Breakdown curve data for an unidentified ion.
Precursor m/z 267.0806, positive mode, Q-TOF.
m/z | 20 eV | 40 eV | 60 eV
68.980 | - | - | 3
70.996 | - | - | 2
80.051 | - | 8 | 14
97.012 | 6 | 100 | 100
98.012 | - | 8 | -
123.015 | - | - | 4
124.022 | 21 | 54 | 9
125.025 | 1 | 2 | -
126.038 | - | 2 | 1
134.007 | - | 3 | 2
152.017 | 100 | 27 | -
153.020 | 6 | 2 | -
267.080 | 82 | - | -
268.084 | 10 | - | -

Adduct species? [M+H]+
Can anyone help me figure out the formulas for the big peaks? 152.017 C7H6NOS+, 124.022 C6H6NS+, 80.051 C5H6N+
Which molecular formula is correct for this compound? C12H14N2O3S
Can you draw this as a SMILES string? O=C(O)CN(C(=O)c1scnc1C1CC1)C1CC1
